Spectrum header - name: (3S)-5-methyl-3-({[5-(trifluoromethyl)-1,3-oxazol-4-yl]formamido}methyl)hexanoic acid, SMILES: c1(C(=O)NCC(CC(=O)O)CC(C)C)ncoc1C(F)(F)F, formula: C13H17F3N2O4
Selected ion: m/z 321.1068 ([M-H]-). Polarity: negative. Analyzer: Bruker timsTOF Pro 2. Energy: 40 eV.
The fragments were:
- mid-size peaks (5-30%): 65.9994 109.0050 179.0075 [C5H2F3N2O2-]
- big peaks (>30%): 88.0012 136.0018 [C4HF3NO-]
Collision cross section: 172.8
